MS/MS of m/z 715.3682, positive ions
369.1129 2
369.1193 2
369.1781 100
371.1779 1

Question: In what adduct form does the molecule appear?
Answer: [2M+Na]+
Question: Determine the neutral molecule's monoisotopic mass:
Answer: 346.1893
Question: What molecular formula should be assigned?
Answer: C19H26N2O4
Question: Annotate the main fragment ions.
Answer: 369.1781 C19H26N2NaO4+
Question: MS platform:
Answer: Bruker timsTOF Pro 2
Question: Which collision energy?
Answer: 40 eV
Question: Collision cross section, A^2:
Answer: 263.8
